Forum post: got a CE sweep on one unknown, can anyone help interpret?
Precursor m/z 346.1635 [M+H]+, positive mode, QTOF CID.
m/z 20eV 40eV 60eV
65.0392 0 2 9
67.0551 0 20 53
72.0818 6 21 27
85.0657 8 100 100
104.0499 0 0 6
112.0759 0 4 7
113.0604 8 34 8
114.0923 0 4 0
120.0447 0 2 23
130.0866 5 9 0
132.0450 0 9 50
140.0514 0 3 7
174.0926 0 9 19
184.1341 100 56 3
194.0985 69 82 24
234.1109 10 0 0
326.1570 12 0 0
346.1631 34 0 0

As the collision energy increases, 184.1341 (C10H18NO2+) gives way to 85.0657 (C5H9O+) as the dominant ion.
- Assign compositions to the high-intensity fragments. 326.1570 C17H22F2NO3+; 184.1341 C10H18NO2+; 113.0604 C6H9O2+; 85.0657 C5H9O+; 72.0818 C4H10N+; 67.0551 C5H7+
- Best-fit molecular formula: C17H22F3NO3
- 2D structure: CCC(CNC(=O)C1CCOCC1)Oc1ccccc1C(F)(F)F
- Identify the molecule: N-{2-[2-(trifluoromethyl)phenoxy]butyl}oxane-4-carboxamide
